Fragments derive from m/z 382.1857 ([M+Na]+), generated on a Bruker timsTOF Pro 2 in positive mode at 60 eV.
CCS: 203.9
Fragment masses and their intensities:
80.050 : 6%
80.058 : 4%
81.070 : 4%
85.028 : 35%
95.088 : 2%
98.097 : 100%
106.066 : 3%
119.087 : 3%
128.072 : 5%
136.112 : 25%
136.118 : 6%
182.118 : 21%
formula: C18H25N5O3
smiles: CCOC1CC1C(=O)N1CCCCCC1c1noc(-c2cnn(C)c2)n1
